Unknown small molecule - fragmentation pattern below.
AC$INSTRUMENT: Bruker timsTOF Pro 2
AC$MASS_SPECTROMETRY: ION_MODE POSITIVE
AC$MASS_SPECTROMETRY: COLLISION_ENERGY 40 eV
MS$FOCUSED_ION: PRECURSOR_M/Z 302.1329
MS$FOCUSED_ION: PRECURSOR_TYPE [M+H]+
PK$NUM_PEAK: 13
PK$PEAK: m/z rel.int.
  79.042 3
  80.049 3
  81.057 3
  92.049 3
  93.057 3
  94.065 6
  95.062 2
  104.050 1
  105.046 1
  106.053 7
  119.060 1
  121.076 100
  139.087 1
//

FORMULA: C16H19N3OS
SMILES: CSc1cccc(N(C)C(=O)c2cc(N(C)C)ccn2)c1
